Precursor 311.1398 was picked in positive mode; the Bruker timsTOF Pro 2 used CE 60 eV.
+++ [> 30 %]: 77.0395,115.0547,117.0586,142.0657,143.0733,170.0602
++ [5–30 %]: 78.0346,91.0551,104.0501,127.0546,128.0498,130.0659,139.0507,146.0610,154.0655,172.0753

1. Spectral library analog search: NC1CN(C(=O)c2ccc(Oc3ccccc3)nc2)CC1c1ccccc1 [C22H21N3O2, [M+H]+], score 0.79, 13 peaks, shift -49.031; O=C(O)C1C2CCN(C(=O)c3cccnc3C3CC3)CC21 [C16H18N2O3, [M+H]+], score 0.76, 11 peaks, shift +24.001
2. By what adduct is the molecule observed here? [M+H]+
3. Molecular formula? C18H18N2O3
4. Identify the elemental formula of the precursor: C18H19N2O3+
5. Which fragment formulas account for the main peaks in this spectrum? 170.0602 C11H8NO+; 143.0733 C10H9N+; 142.0657 C10H8N+
6. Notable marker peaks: 77.0395 = phenyl
7. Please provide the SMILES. O=C(NC1CC12CC(O)C2)c1ccc(=O)n(-c2ccccc2)c1
